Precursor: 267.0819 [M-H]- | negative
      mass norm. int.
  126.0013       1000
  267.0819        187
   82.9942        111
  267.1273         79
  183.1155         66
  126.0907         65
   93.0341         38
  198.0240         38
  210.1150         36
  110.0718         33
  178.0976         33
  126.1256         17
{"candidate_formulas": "C12H16N2O3S (+3.8 ppm), C8H16N2O8 (-5.6 ppm), C14H14F2O3 (-7.2 ppm), C9H20N2O3S2 (-8.8 ppm); 28 CHNOPSFCl formulas within 10 ppm", "formula": "C12H16N2O3S", "fragments": "126.0907 C7H12NO-, 126.0013 C5H4NOS-, 110.0718 C7H10O-, 93.0341 C6H5O-, 82.9942 C4H3S-", "smiles": "O=C(NCCC(=O)N1CCOCC1)c1cccs1", "instrument": "Bruker timsTOF Pro 2", "collision_energy": "20 eV", "ccs": "161.2"}
